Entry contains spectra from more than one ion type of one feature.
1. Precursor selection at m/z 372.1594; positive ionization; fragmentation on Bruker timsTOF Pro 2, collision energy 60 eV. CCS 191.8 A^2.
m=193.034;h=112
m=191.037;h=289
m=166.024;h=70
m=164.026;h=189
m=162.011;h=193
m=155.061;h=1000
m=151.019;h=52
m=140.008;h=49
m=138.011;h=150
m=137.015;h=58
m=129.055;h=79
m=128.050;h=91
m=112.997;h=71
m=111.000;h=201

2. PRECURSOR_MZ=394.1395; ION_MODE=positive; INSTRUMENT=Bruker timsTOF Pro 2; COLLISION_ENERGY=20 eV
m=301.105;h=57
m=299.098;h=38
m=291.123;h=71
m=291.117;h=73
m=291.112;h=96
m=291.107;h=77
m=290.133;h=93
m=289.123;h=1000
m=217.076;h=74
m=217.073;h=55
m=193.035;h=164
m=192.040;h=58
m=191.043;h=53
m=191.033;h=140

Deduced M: 371.1521 from 372.1594 as [M+H]+, 371.1503 from 394.1395 as [M+Na]+.
Formula	C19H22ClN5O
Fragments	from the [M+H]+ precursor, 191.037 C10H8ClN2+, 162.011 C9H5ClN+, 155.061 C10H7N2+, 128.050 C9H6N+, 111.000 C6H4Cl+
Smiles	Cc1cc(CN2CCN(Cc3cnn(-c4ccc(Cl)cc4)c3)CC2)no1
